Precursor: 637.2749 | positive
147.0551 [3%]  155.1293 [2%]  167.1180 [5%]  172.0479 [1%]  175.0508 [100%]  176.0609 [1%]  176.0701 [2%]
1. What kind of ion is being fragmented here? [2M+H]+
2. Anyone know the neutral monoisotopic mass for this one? 318.1328
3. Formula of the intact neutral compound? C15H18N4O4
4. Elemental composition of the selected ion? C30H37N8O8+
5. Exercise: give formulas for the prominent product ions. 175.0508 C9H7N2O2+; 147.0551 C8H7N2O+
6. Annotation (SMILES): CNC(=O)C1CN(C(=O)c2cn(C)nc2-c2ccoc2)CCO1
7. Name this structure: 4-[3-(furan-3-yl)-1-methyl-1H-pyrazole-4-carbonyl]-N-methylmorpholine-2-carboxamide
8. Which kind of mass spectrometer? Bruker timsTOF Pro 2
9. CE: 60 eV
10. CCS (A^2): 241.2
